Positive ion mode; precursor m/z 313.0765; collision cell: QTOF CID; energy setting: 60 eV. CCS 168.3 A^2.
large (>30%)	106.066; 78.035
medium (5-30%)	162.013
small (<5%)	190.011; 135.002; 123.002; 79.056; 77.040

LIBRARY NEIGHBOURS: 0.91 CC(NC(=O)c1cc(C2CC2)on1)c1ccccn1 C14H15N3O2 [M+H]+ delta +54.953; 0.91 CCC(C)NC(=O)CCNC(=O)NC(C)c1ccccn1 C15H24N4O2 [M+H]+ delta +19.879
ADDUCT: [M+H]+
NEUTRAL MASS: 312.0681
FORMULA: C15H12N4O2S
FRAGMENTS: 162.013 C7H4N3S+; 106.066 C7H8N+; 78.035 C5H4N+; 77.040 C6H5+
NAME: 1-(pyridin-2-yl)ethyl 2-(pyrazin-2-yl)-1,3-thiazole-4-carboxylate
SMILES: CC(OC(=O)c1csc(-c2cnccn2)n1)c1ccccn1
